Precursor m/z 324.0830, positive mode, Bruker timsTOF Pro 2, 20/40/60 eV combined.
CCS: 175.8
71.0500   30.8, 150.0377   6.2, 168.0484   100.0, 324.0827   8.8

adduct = [M+H]+
formula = C16H18ClNO2S
name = 4-[(4-chloro-3-ethylphenoxy)methyl]-2-(oxolan-2-yl)-1,3-thiazole
smiles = CCc1cc(OCc2csc(C3CCCO3)n2)ccc1Cl
